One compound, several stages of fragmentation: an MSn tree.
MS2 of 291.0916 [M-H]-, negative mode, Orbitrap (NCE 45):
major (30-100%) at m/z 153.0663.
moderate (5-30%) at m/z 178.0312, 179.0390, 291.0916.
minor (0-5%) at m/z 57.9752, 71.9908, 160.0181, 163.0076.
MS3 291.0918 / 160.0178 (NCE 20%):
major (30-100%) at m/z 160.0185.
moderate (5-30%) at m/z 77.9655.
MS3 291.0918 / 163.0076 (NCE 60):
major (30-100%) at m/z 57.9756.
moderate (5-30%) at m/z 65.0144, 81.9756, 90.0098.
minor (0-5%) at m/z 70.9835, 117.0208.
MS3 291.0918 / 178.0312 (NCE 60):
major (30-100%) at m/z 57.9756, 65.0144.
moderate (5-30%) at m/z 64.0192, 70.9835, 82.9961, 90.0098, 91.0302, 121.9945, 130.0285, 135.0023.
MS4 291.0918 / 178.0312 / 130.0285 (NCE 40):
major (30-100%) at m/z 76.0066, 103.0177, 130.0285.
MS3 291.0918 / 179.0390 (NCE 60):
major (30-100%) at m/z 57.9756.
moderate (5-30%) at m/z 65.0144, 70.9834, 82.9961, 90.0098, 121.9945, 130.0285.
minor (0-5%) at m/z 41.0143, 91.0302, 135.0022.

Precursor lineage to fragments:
C13H15N4O2S-, minus C7H12O2 gives C6H3N4S-
C13H15N4O2S-, minus C6H8O2 gives C7H7N4S-
{"formula": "C13H16N4O2S", "smiles": "Cn1cc(-c2csc(NC(=O)C3CCOCC3)n2)cn1"}
